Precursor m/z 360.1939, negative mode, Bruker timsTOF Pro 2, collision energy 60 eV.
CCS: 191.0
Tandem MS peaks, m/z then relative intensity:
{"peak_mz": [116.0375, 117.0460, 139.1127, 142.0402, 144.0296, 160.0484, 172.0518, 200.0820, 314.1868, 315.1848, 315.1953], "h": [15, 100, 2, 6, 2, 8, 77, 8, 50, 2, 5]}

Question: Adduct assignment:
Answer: [M+HCOO]-
Question: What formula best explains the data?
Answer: C18H25N3O2
Question: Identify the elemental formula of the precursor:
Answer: C19H26N3O4-
Question: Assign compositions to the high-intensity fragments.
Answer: 314.1868 C18H24N3O2-, 200.0820 C11H10N3O-, 172.0518 C9H6N3O-, 142.0402 C8H4N3-, 117.0460 C7H5N2-
Question: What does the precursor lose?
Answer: CH2O2 (formic acid from the adduct) to 314.1868
Question: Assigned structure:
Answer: O=C(NCC(CO)CC1CCCCC1)c1ccc2[nH]cnc2c1
